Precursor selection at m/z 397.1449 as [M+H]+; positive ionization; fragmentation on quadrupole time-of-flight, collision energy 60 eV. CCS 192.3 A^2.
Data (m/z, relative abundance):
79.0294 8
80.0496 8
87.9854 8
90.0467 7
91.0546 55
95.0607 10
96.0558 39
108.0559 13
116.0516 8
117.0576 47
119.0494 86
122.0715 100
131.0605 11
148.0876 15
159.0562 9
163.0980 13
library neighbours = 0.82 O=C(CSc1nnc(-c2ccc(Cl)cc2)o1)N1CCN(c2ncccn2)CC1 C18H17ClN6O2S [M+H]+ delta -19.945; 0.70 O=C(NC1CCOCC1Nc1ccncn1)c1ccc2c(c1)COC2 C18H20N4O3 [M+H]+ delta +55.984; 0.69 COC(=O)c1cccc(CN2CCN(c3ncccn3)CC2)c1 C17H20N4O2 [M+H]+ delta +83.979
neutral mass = 396.1368
formula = C19H20N6O2S
smiles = Cc1ccc(-c2nnc(SCC(=O)N3CCN(c4ncccn4)CC3)o2)cc1
